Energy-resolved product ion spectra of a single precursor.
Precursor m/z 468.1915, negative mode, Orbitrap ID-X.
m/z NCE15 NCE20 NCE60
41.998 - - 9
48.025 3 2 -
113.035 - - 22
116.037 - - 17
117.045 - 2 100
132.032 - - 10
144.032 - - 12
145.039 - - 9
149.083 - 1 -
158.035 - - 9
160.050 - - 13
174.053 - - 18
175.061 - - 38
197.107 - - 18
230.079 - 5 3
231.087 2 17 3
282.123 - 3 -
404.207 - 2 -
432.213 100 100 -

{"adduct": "[M+Cl]-", "formula": "C23H27N7O2", "smiles": "CCC(=O)NNC(=O)c1ccc(-n2nnnc2C2(Nc3ccccc3)CCCCC2)cc1"}
